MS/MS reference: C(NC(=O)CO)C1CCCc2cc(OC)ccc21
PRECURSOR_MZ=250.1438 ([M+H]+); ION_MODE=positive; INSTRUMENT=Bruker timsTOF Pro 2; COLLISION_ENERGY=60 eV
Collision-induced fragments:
mass/charge & norm. int. \\
91.0546 & 724 \\
103.0547 & 998 \\
115.0547 & 786 \\
117.0702 & 727 \\
121.0652 & 525 \\
128.0628 & 466 \\
131.0498 & 999 \\
145.0653 & 889 \\
CCS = 155.6
